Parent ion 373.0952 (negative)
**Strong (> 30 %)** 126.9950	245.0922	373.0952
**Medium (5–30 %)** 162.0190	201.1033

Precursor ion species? [M-H]-
What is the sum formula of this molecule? C19H19ClN2O4
Enter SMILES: O=C(O)c1cccc(NC(=O)N2CCC(Oc3ccccc3Cl)CC2)c1
Which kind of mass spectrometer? Orbitrap ID-X
CE: NCE 20%
